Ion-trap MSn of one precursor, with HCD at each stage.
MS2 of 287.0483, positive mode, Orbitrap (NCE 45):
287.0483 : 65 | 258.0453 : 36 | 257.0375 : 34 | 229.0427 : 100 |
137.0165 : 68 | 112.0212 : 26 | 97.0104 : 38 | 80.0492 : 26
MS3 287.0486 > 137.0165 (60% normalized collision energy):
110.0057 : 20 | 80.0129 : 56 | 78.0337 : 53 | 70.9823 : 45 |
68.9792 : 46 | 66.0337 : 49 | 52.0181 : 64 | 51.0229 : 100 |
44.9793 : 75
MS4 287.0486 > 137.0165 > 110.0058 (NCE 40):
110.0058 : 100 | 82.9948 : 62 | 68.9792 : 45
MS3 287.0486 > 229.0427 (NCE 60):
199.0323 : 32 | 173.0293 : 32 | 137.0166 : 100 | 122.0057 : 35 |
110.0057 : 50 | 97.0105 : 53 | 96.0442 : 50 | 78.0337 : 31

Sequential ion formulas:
C14H11N2O3S+ -(C8H6O3)-> C6H5N2S+ -(CHN)-> C5H4NS+
C14H11N2O3S+ -(C2H2O2)-> C12H9N2OS+
{"adduct": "[M+H]+", "formula": "C14H10N2O3S", "smiles": "c1cc(-c2csc(Nc3ccc4c(c3)OCO4)n2)co1"}
